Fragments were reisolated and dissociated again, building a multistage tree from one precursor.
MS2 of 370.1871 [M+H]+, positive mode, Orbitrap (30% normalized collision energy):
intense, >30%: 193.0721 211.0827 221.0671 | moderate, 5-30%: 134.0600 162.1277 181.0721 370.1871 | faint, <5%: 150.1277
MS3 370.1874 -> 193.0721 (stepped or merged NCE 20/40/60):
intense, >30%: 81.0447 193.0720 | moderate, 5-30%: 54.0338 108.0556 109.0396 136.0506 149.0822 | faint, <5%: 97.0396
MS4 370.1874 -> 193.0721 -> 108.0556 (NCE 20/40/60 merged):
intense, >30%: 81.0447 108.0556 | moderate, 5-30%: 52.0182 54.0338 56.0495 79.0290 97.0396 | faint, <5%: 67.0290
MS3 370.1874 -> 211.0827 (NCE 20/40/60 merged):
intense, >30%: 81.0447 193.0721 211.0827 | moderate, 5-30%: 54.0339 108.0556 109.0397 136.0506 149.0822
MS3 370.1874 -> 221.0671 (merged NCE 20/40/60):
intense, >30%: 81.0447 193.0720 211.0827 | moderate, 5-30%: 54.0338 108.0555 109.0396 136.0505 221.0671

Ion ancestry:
C19H24N5O3+ -(C11H15NO)-> C8H9N4O2+
C19H24N5O3+ -(C10H15N)-> C9H9N4O3+
formula: C19H23N5O3
class: Purines and purine derivatives
smiles: c1nc2c(c(=O)n(C)c(=O)n2C)n1CC(=O)Nc1ccc(C(C)CC)cc1
